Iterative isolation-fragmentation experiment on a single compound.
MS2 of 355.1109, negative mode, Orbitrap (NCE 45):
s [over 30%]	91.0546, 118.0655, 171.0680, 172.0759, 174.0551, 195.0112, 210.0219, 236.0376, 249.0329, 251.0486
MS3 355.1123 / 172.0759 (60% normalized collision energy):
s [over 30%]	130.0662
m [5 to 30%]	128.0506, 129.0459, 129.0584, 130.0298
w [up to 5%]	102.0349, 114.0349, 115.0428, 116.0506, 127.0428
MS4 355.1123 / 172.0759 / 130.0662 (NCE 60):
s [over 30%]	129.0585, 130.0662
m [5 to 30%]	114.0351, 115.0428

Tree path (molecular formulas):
C19H19N2O3S-, minus C8H9NO2S gives C11H10NO-, minus C2H2O gives C9H8N-
1. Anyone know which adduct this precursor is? [M-H]-
2. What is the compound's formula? C19H20N2O3S
3. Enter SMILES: Cc1noc(C)c1-c1ccc(S(=O)(=O)NCCc2ccccc2)cc1
4. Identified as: 4-(3,5-DIMETHYL-1,2-OXAZOL-4-YL)-N-(2-PHENYLETHYL)BENZENE-1-SULFONAMIDE
